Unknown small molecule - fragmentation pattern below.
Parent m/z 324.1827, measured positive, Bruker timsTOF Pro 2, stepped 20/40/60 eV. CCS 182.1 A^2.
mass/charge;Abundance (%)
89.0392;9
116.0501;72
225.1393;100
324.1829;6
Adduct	[M+H]+
Formula	C18H21N5O
Smiles	Cn1c(C2C(C3CC3)CCN2Cc2ccc(C#N)cc2)n[nH]c1=O
